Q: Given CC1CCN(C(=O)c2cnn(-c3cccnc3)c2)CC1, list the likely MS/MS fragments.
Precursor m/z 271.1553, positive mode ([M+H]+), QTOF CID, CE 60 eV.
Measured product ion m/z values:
79.042, 100 C5H5N+; 117.046, 82; 78.034, 80 C5H4N+; 145.040, 63 C8H5N2O+; 172.051, 60 C9H6N3O+; 144.056, 39 C8H6N3+; 121.040, 35 C6H5N2O+; 90.034, 33 C6H4N+; 105.045, 26; 103.030, 13; 93.045, 10; 119.061, 9; 116.050, 9; 120.057, 9 C6H6N3+; 89.039, 9; 95.025, 6 C4H3N2O+.
